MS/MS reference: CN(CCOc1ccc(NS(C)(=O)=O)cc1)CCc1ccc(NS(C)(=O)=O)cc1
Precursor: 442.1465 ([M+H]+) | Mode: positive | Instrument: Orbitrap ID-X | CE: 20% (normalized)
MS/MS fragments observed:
strong (>30%): 198.0583 [C9H12NO2S+] 255.1163 [C12H19N2O2S+] 442.1465 [C19H28N3O5S2+]
medium (5-30%): 119.0729 [C8H9N+] 179.1179 [C10H15N2O+] 245.0957 [C10H17N2O3S+]
weak (<5%): 257.0956 [C11H17N2O3S+]
